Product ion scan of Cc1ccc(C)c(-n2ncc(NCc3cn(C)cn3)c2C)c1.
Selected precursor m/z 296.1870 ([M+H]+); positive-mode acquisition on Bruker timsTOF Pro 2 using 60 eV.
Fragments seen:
68.0495=153
77.0386=76 C6H5+
79.0543=84
83.0605=55 C4H7N2+
95.0606=1000 C5H7N2+
103.0545=54 C8H7+
105.0704=127 C8H9+
130.0655=42
